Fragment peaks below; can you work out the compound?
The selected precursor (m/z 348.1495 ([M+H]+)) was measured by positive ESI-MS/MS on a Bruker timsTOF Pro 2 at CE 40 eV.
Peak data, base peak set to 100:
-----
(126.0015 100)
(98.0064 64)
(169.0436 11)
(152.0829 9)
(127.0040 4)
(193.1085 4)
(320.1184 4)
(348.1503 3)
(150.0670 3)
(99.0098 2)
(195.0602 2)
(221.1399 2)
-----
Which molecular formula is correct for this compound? C16H21N5O2S
Top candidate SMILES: CCOc1cc(C)nc(N2CCN(C(=O)c3cnc(C)s3)CC2)n1
